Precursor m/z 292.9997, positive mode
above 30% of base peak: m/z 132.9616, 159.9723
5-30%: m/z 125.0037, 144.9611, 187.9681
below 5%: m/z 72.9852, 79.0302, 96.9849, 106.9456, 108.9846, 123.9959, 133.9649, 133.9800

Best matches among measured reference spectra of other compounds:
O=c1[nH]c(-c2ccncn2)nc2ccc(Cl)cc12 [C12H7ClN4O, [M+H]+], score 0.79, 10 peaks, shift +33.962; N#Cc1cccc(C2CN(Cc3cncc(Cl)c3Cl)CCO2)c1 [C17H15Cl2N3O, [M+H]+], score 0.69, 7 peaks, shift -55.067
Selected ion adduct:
[M+H]+
Mass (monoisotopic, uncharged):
291.9919
Suggest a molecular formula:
C12H6Cl2N4O
Determine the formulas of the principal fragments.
79.0302 C4H3N2+
Identify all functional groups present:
benzene ring, pyrimidine, aryl chloride
Top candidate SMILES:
O=c1[nH]c(-c2ccncn2)nc2cc(Cl)c(Cl)cc12
Instrument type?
Bruker timsTOF Pro 2
Collision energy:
60 eV
CCS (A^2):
158.0
